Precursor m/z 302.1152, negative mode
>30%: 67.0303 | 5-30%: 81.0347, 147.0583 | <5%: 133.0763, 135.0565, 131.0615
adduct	[M-H]-
formula	C15H17N3O4
fragments	147.0583 C8H7N2O-, 81.0347 C5H5O-, 67.0303 C3H3N2-
smiles	Cc1ccoc1C(=O)N1CCCC(n2cc(C(=O)O)cn2)C1
instrument	Bruker timsTOF Pro 2
collision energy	40 eV
ccs	178.6
